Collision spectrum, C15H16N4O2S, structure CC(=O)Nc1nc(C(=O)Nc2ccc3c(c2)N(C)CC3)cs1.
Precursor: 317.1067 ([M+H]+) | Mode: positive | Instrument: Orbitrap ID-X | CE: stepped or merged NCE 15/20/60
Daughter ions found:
strong (above 30% of base peak): 145.006	187.017	317.107. medium (5-30%): 43.018	99.001	126.996	147.092	148.099.
